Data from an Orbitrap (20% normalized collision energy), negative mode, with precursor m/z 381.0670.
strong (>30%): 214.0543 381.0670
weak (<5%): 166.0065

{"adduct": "[M-H]-", "formula": "C17H19ClN2O4S", "smiles": "Cc1ccc(Cl)cc1NC(=O)c1cc(S(=O)(=O)N2CCCC2)c(C)o1"}
